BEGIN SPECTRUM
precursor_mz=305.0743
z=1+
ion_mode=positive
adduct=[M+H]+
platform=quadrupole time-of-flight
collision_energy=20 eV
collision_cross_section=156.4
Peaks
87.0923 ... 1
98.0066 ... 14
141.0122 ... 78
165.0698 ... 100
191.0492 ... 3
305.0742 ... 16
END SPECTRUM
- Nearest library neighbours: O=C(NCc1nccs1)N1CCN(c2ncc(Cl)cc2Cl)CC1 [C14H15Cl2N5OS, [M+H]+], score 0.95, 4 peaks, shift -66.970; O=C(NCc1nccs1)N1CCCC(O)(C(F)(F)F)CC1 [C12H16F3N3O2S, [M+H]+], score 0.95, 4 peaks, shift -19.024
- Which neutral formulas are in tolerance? C10H22ClO4PS (+1.7 ppm), C10H16N4O3S2 (+2.1 ppm), C15H10F2N2O3 (+3.5 ppm), C12H14ClF5O (+5.6 ppm), C14H18ClFO2S (-9.8 ppm); 68 CHNOPSFCl formulas within 10 ppm
- State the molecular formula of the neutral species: C10H16N4O3S2
- Deduce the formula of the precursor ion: C10H17N4O3S2+
- Give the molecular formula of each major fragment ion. 165.0698 C5H13N2O2S+, 141.0122 C5H5N2OS+, 98.0066 C4H4NS+
- If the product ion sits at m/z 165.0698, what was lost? C5H4N2OS
- SMILES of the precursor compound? CS(=O)(=O)N1CCN(C(=O)NCc2nccs2)CC1
